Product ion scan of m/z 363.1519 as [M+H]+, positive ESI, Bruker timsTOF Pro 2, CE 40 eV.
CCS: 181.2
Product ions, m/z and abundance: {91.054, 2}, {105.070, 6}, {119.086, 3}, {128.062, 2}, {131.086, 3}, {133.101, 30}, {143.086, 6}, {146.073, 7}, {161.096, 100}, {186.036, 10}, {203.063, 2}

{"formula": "C19H20F2N2O3", "smiles": "Cc1cc(C)c2c(c1)C(NC(=O)c1cccnc1OCC(F)F)CCO2"}
